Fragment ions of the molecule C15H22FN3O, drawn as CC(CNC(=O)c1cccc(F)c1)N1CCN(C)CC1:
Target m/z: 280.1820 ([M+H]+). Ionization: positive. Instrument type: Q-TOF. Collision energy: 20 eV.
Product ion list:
101.1075 15 C5H13N2+
123.0244 12 C7H4FO+
180.0827 100 C10H11FNO+
280.1823 74 C15H23FN3O+
